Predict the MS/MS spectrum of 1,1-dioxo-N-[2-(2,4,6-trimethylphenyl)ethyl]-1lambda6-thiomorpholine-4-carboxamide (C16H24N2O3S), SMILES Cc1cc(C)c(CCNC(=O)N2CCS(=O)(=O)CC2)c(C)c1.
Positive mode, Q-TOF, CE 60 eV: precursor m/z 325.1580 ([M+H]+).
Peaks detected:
91.0547 <65> [C7H7+] 105.0701 <40> [C8H9+] 107.0859 <14> [C8H11+] 115.0550 <22> [C9H7+] 116.0617 <19> [C9H8+] 117.0702 <58> [C9H9+] 119.0860 <100> [C9H11+] 131.0859 <16> [C10H11+] 132.0935 <33> [C10H12+] 136.0428 <45> [C4H10NO2S+] 145.1020 <42> [C11H13+] 147.1169 <60> [C11H15+]
CCS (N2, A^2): 174.7
